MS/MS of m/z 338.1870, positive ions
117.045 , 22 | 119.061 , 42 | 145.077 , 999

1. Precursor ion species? [M+H]+
2. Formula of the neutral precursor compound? C20H23N3O2
3. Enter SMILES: c1cc(C)n2cc(CN3CC(O)CC3c3cccc(OC)c3)nc2c1
4. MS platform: Bruker timsTOF Pro 2
5. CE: 40 eV
6. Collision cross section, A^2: 181.0
